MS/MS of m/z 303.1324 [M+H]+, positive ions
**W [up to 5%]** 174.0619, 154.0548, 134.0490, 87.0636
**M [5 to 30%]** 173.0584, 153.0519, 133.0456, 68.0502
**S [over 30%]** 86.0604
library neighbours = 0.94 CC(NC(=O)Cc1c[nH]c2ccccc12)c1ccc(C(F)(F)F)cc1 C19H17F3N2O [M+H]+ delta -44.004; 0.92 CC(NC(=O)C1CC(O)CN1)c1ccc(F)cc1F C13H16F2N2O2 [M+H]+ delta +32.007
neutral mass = 302.1242
candidate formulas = C14H17F3N2O2 (+3.0 ppm), C12H22N4OS2 (+5.4 ppm), C11H24ClFN2O2S (+6.7 ppm), C10H24FN2O3PS (+7.3 ppm); 38 CHNOPSFCl formulas within 10 ppm
formula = C14H17F3N2O2
smiles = CC(NC(=O)C1CC(O)CN1)c1cccc(C(F)(F)F)c1
instrument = Bruker timsTOF Pro 2
collision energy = 40 eV
